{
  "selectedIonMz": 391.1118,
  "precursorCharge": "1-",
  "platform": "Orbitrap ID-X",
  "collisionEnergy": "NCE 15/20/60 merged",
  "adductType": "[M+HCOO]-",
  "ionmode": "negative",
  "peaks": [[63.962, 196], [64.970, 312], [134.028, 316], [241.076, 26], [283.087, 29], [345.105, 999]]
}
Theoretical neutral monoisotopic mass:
346.1133
Formulas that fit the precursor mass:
C13H22N4O3S2 (+0.8 ppm), C13H20ClFN6S (-1.9 ppm), C12H18N4O8 (+3.3 ppm); 45 CHNOPSFCl formulas within 5 ppm
Formula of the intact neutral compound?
C13H22N4O3S2
Precursor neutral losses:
CH2O2 (formic acid from the adduct) to 345.105
Identify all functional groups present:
alcohol; sulfonamide; thioether
SMILES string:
CSCC(C)(O)CNc1ccc(S(=O)(=O)NCC2CC2)nn1
